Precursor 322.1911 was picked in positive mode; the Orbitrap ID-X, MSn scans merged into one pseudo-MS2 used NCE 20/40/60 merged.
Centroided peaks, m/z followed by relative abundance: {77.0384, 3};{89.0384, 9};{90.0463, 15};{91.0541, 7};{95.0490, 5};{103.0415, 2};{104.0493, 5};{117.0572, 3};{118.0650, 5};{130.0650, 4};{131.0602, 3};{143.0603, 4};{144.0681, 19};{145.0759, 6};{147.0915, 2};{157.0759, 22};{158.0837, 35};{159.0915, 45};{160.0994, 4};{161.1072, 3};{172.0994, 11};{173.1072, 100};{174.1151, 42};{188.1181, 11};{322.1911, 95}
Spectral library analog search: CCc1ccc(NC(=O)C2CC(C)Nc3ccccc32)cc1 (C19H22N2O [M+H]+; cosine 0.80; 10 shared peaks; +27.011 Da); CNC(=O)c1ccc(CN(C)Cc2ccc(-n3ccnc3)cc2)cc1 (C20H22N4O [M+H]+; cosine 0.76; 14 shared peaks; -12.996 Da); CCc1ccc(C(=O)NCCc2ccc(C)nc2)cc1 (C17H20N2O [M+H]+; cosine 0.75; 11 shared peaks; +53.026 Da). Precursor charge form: [M+H]+. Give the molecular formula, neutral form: C20H23N3O. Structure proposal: c1cccc(C)c1CC(=O)NCc1ccc2c(c1)nc(CC)n2C. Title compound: N-[(2-ETHYL-1-METHYL-1H-1,3-BENZODIAZOL-5-YL)METHYL]-2-(2-METHYLPHENYL)ACETAMIDE.
